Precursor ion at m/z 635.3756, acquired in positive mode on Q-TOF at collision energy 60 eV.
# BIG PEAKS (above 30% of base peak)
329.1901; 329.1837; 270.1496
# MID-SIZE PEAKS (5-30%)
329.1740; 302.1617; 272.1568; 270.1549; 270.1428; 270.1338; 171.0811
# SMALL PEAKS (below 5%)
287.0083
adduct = [2M+Na]+
neutral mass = 306.1943
formula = C17H26N2O3
fragments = 329.1837 C17H26N2NaO3+, 270.1496 C17H20NO2+, 171.0811 C12H11O+
smiles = Cc1cccc(C)c1OCCN1CCCC(O)(CC(N)=O)C1
